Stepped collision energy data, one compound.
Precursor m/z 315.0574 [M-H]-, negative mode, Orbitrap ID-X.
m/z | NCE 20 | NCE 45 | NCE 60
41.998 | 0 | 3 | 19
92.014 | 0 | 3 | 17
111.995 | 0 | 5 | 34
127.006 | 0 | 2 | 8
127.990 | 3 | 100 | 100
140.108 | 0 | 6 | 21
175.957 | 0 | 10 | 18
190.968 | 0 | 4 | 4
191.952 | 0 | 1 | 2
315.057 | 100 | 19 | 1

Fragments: 175.957 C5H3ClNO2S-; 140.108 C8H14NO-; 111.995 C5H3ClN-; 41.998 CNO-
Formula: C13H17ClN2O3S
Smiles: CC1(C)CCCC1C(=O)NS(=O)(=O)c1cncc(Cl)c1
